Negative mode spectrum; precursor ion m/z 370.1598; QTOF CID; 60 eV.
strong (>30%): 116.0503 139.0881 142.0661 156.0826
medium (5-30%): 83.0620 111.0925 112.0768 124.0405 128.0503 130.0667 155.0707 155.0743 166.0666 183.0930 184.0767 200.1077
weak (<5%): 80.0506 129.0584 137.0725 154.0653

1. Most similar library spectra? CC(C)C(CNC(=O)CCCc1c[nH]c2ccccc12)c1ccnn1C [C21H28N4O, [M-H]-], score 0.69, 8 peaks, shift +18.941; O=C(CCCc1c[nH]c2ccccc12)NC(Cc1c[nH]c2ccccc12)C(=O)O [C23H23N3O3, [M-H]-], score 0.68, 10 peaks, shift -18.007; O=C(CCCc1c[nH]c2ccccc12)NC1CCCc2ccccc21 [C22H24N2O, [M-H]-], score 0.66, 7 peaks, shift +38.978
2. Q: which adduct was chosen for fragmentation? [M-H]-
3. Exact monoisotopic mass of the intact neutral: 371.1667
4. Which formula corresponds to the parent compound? C20H25N3O2S
5. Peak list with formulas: 166.0666 C12H8N-; 156.0826 C11H10N-; 142.0661 C10H8N-; 139.0881 C7H11N2O-; 116.0503 C8H6N-
6. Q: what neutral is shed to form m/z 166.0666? C8H16N2O2S
7. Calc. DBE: 10
8. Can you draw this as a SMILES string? O=C(C1CSCN1C(=O)CCCc1c[nH]c2ccccc12)N1CCCC1
